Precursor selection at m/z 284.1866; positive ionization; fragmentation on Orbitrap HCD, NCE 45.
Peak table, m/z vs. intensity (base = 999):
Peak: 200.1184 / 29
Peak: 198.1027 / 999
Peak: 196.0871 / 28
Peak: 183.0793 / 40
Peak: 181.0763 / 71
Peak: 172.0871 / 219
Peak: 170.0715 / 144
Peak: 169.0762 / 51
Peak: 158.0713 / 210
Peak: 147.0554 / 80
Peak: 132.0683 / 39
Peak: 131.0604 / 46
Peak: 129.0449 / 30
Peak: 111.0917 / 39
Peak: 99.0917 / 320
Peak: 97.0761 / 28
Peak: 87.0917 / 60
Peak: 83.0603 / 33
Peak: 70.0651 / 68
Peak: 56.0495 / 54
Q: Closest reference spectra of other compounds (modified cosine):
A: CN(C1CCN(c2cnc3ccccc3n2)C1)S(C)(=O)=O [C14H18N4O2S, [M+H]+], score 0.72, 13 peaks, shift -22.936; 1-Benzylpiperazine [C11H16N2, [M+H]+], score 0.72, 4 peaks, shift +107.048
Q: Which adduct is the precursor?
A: [M+H]+
Q: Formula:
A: C16H21N5
Q: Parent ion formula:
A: C16H22N5+
Q: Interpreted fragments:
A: 198.1027 C12H12N3+; 172.0871 C10H10N3+; 99.0917 C5H11N2+
Q: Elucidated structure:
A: C1CN(c2cnc3ccccc3n2)CC1N1CCNCC1
